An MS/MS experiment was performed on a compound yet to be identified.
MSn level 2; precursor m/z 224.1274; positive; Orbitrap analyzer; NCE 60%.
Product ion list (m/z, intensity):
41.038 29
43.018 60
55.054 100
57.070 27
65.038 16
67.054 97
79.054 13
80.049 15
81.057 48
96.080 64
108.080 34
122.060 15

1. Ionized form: [M+H]+
2. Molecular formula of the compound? C12H17NO3
3. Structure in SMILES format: Cc1cc(C(=O)O)c(C)n1C1CCOCC1
